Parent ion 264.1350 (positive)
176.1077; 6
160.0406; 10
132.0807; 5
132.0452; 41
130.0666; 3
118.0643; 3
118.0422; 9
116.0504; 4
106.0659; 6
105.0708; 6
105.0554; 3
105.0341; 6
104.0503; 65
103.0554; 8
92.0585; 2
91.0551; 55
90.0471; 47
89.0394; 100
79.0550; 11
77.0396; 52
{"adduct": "[M+H]+", "candidate_formulas": "C13H17N3O3 (+2.8 ppm), C11H19F2N3S (+3.6 ppm), C12H22ClNO3 (-4.2 ppm); 11 CHNOPSFCl formulas within 10 ppm", "formula": "C13H17N3O3", "fragments": "104.0503 C7H6N+, 91.0551 C7H7+, 89.0394 C7H5+", "rdbe": "7", "smiles": "O=C(N)NCc1ccc(C(=O)N2CCOCC2)cc1", "name": "{[4-(morpholine-4-carbonyl)phenyl]methyl}urea", "instrument": "Bruker timsTOF Pro 2", "collision_energy": "60 eV", "ccs": "163.8"}
